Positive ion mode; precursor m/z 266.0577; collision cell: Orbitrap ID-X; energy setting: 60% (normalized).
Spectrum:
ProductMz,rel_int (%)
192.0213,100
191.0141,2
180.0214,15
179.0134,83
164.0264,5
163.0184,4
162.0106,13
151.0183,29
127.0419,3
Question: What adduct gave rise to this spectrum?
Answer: [M+H]+
Question: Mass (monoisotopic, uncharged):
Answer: 265.0506
Question: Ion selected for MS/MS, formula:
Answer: C13H13ClNO3+
Question: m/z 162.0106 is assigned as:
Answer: C9H5ClN+
Question: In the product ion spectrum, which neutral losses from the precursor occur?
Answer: C3H6O2 (C3H6O2 (methyl acetate or propionic acid)) to 192.0213
Question: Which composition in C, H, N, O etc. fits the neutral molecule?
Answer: C13H12ClNO3
Question: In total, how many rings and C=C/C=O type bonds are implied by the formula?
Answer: 8
Question: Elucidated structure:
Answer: CCOC(=O)COc1ccc(Cl)c2cccnc12
